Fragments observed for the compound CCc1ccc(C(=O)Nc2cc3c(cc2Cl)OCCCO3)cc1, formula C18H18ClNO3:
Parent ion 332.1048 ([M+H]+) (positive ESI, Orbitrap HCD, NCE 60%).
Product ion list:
pic 79.0539 / 11 "C6H7+"
pic 103.0538 / 6 "C8H7+"
pic 105.0695 / 10 "C8H9+"
pic 123.0800 / 7 "C8H11O+"
pic 133.0644 / 100 "C9H9O+"
pic 198.0312 / 2 "C9H9ClNO2+"
